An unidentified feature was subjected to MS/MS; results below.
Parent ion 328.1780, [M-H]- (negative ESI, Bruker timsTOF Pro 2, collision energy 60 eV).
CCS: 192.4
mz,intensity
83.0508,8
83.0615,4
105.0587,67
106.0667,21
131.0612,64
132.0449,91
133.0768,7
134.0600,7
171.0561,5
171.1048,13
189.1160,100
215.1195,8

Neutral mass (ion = [M-H]-): 328.1780 + 1.0073 = 329.1853 Da.
10 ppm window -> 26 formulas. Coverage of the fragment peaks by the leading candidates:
C17H23N5O2 +0.3 ppm, 100%
C12H24ClN9 +2.9 ppm, 98%
C14H24FN5O3 -3.2 ppm, 99%
C15H28N3O3P -4.7 ppm, 99%
C15H22F3N5 +7.7 ppm, 97%
Preferred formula C17H23N5O2 -- +0.3 ppm, RDBE 9, strongest fragment support.
Observed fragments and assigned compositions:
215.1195 C13H15N2O-, loss of C4H7N3O
189.1160 C10H13N4-, loss of C7H9NO2
171.1048 C12H13N-, loss of C5H9N4O2
133.0768 C8H9N2-, loss of C9H13N3O2
132.0449 C8H6NO-, loss of C9H16N4O
131.0612 C8H7N2-, loss of C9H15N3O2
106.0667 C7H8N-, loss of C10H14N4O2
105.0587 C7H7N-, loss of C10H15N4O2
83.0508 C5H7O-, loss of C12H15N5O
Cleavage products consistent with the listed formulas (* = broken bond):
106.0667 *Nc1ccc(*)cc1C
105.0587 *Nc1ccc(*)cc1C
83.0508 *C(=O)CC(C)C
The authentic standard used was 3-methyl-N-[(1-methyl-1H-1,2,3-triazol-5-yl)methyl]-4-(3-methylbutanamido)benzamide, C17H23N5O2, SMILES CC(C)CC(=O)Nc1ccc(C(=O)NCc2cnnn2C)cc1C.
